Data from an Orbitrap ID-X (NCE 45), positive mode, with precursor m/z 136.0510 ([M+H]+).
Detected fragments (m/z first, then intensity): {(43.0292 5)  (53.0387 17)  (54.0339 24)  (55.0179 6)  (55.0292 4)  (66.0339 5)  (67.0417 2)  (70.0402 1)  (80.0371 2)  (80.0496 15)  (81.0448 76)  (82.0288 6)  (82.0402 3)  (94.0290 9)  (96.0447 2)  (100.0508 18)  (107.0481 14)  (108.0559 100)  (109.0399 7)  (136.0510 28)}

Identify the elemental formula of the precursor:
C6H6N3O+
Interpreted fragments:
108.0559 C5H6N3+, 107.0481 C5H5N3+
What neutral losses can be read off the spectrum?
CO (carbon monoxide) to 108.0559
What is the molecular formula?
C6H5N3O
Degree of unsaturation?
6
What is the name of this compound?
3-(furan-2-yl)-1H-1,2,4-triazole
Proposed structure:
c1coc(-c2ncn[nH]2)c1
